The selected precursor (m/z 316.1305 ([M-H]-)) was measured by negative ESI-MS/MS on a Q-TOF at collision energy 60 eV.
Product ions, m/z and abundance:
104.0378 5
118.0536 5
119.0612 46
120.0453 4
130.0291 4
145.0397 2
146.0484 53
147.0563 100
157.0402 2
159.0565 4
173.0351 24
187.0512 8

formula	C16H19N3O4
name	2-(3-hydroxy-2-oxoazepan-1-yl)-N-(2-oxo-2,3-dihydro-1H-indol-5-yl)acetamide
smiles	O=C(CN1CCCCC(O)C1=O)Nc1ccc2c(c1)CC(=O)N2
